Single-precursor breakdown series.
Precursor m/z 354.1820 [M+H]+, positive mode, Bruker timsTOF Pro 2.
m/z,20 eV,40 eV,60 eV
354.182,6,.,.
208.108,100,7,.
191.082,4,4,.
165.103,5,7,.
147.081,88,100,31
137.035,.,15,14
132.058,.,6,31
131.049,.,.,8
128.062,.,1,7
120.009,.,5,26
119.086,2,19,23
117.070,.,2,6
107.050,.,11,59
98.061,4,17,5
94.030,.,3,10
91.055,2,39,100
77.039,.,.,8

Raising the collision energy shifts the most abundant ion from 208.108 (C10H14N3O2+) to 91.055 (C7H7+).
1. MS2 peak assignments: 208.108 C10H14N3O2+, 147.081 C10H11O+, 137.035 C6H5N2O2+, 132.058 C7H6N3+, 120.009 C6H2NO2+, 119.086 C9H11+, 107.050 C7H7O+, 98.061 C5H8NO+
2. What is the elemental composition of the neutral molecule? C20H23N3O3
3. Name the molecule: 5-(pyrrolidine-1-carbonyl)-N-(2,3,4,5-tetrahydro-1-benzoxepin-5-yl)-1H-pyrrole-3-carboxamide
4. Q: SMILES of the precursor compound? O=C(NC1CCCOc2ccccc21)c1c[nH]c(C(=O)N2CCCC2)c1
